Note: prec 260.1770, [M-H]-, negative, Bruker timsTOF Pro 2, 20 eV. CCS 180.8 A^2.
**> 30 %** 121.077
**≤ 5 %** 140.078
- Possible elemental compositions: C15H23N3O (+0.6 ppm), C13H28NO2P (-5.7 ppm), C14H28ClNO (-6.4 ppm), C8H20FN9 (+6.5 ppm); 5 CHNOPSFCl formulas within 10 ppm
- what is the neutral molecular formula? C15H23N3O
- Which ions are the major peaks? 121.077 C7H9N2-
- Which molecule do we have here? 3-(2-cyclobutylpropan-2-yl)-1-(2,6-dimethylpyridin-3-yl)urea
- Please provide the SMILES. Cc1ccc(NC(=O)NC(C)(C)C2CCC2)c(C)n1
